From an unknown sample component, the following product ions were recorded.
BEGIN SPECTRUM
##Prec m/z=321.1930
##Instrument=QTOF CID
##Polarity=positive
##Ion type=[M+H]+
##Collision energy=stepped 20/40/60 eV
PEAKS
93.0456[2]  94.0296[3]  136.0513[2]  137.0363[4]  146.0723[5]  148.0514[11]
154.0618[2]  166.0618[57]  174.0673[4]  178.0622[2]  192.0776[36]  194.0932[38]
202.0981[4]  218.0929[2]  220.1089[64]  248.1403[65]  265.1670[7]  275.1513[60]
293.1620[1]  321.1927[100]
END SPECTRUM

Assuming [M+H]+, subtracting the adduct gives 321.1930 - 1.0073 = 320.1857 Da for the neutral.
We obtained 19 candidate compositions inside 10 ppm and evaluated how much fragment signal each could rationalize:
C13H25FN4O4 -0.8 ppm, 99%
C14H29N2O4P -2.4 ppm, 99%
C16H24N4O3 +2.8 ppm, 100%
C15H29ClN2O3 -3.0 ppm, 99%
Tied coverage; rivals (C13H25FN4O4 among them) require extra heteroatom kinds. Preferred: C16H24N4O3, +2.8 ppm, RDBE 7.
Consistent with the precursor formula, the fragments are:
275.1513 C14H19N4O2+, loss of ethanol (C2H6O)
248.1403 C13H18N3O2+, loss of C3H7NO
220.1089 C11H14N3O2+, loss of C5H11NO
194.0932 C9H12N3O2+, loss of C7H13NO
166.0618 C7H8N3O2+, loss of C9H17NO
Substructure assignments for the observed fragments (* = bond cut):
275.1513 *C(=O)c1cnc(N2CCC(NC(=O)CC)CC2)nc1C
248.1403 *C1CCN(c2ncc(C(=O)OCC)c(C)n2)CC1
The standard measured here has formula C16H24N4O3 and structure O(CC)C(=O)c1cnc(N2CCC(NC(=O)CC)CC2)nc1C.
